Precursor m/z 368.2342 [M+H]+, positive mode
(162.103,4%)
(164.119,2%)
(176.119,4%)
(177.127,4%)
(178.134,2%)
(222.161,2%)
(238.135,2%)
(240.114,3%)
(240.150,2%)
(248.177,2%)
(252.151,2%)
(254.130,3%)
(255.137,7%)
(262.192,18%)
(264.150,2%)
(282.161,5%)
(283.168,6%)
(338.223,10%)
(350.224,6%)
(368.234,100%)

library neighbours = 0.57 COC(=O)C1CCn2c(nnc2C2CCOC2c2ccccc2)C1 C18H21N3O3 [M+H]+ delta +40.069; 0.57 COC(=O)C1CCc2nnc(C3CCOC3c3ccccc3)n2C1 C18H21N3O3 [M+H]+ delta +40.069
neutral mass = 367.2260
candidate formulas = C13H31FN7O2P (+2.3 ppm), C22H29N3O2 (+2.6 ppm), C19H33N3O2S (-6.6 ppm); 32 CHNOPSFCl formulas within 10 ppm
formula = C22H29N3O2
fragments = 350.224 C22H28N3O+; 338.223 C21H28N3O+; 282.161 C17H20N3O+; 262.192 C15H24N3O+; 162.103 C9H12N3+
neutral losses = H2O (water) to 350.224, CH2O (formaldehyde) to 338.223
rdbe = 10
groups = benzene ring
smiles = n12c(nnc1C1CCOC1c1ccccc1)C(C1CCOCC1)CCCC2
name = 9-(oxan-4-yl)-3-[(2S,3R)-2-phenyloxolan-3-yl]-5H,6H,7H,8H,9H-[1,2,4]triazolo[4,3-a]azepine
instrument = Bruker timsTOF Pro 2
collision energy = 40 eV
ccs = 187.1
